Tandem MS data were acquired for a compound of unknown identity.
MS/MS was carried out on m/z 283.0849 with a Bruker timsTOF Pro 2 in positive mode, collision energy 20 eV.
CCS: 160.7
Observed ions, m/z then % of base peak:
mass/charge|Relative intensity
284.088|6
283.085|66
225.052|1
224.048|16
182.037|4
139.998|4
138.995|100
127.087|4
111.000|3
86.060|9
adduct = [M+H]+
formula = C13H15ClN2O3
smiles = C1(C(=O)NC)CN(C(=O)c2cccc(Cl)c2)CCO1
